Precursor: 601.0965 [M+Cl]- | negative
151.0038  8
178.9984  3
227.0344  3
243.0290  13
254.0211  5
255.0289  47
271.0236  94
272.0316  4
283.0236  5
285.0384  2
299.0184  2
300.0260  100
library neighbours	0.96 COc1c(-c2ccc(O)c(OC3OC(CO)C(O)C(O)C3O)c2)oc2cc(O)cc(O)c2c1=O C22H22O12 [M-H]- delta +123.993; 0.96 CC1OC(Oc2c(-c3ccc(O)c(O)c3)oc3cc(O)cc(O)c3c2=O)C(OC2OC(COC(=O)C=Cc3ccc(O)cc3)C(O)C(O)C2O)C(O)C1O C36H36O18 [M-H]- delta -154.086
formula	C25H26O15
precursor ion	C25H26ClO15-
fragments	272.0316 C14H8O6-, 255.0289 C14H7O5-, 254.0211 C14H6O5-, 151.0038 C7H3O4-
class	Flavonoids / Flavonoid glycosides
name	Quercetin 3-xylosyl-(1->2)-alpha-L-arabinofuranoside
smiles	O=c1c(OC2OC(CO)C(O)C2OC2OCC(O)C(O)C2O)c(-c2ccc(O)c(O)c2)oc2cc(O)cc(O)c12
reported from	Persoonia gunnii, Cenarrhenes nitida, Bellendena montana and 1 more
instrument	Orbitrap ID-X
collision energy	60% (normalized)
